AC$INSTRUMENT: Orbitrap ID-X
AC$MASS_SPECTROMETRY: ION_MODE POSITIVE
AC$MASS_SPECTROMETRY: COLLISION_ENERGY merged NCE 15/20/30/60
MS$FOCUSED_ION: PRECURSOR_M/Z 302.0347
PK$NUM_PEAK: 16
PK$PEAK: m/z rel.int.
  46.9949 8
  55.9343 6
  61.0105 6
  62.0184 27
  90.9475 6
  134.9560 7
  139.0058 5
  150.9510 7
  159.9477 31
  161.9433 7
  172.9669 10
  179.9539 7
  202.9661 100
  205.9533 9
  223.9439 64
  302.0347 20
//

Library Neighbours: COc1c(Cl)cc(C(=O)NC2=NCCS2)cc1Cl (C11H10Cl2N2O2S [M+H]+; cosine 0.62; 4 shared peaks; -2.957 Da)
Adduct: [M+H]+
Neutral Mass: 301.0272
Candidate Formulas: C13H13Cl2NO3 (+0.6 ppm), C12H13ClNO4P (+1.2 ppm), C10H9FN3O5P (+3.4 ppm); 29 CHNOPSFCl formulas within 5 ppm
Formula: C13H13Cl2NO3
Fragments: 223.9439 C10H2Cl2O2+; 202.9661 C8H5Cl2O2+; 159.9477 C6H2Cl2O+
Smiles: COc1cc(Cl)c(Cl)cc1C(=O)N1C2COCC1C2
